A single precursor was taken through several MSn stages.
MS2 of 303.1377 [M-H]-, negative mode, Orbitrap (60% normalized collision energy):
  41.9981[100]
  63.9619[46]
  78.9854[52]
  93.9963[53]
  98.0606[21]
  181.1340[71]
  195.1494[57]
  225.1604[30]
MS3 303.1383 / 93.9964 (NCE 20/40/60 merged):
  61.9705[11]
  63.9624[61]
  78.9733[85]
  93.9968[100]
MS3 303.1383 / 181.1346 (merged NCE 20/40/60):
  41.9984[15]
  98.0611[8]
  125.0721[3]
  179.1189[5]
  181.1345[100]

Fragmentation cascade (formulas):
C13H23N2O4S-, minus C12H19NO2 gives CH4NO2S-
C13H23N2O4S-, minus C3H6O3S gives C10H17N2O-
Formula	C13H24N2O4S
Smiles	C(=O)(NC1CCCN(S(C)(=O)=O)C1)C1CCOC(C)C1
